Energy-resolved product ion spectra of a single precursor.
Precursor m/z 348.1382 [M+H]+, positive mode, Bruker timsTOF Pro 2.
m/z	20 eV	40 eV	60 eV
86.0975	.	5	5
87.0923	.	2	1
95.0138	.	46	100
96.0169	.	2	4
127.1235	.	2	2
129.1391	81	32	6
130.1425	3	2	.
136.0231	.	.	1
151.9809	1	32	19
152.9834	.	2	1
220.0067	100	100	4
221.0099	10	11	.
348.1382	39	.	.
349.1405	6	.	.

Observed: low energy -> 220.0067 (C10H6NO3S+) base peak; high energy -> 95.0138 (C5H3O2+) base peak.
- Top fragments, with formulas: 220.0067 C10H6NO3S+; 151.9809 C6H2NO2S+; 129.1391 C7H17N2+; 95.0138 C5H3O2+
- Suggest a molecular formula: C17H21N3O3S
- Elucidated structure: C(=O)(c1ccsc1NC(=O)c1ccco1)N1CCN(CCC)CC1
- What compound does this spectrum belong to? N-[3-(4-propylpiperazine-1-carbonyl)thiophen-2-yl]furan-2-carboxamide
